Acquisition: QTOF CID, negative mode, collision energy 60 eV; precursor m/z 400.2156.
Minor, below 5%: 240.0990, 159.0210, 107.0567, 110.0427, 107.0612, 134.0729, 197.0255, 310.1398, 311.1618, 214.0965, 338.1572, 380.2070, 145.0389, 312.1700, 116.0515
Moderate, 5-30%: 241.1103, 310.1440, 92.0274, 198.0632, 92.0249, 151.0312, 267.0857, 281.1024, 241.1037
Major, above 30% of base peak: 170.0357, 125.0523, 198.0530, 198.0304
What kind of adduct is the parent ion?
[M-H]-
Formulas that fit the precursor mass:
C21H28FN5O2 (+0.4 ppm), C15H30F3N5O4 (-5.3 ppm), C15H35N3O7S (+8.2 ppm), C19H36N3O2PS (-9.2 ppm); 60 CHNOPSFCl formulas within 10 ppm
Deduce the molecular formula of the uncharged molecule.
C21H28FN5O2
Determine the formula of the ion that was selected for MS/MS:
C21H27FN5O2-
Main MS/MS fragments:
281.1024 C15H13N4O2-, 159.0210 C8H3N2O2-, 151.0312 C7H4FN2O-, 125.0523 C6H6FN2-, 92.0249 C4H2N3-
Best-matching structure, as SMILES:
CCCn1cc(C(=O)Nc2cc(NC(=O)CN3CCCCC3C)ccc2F)cn1
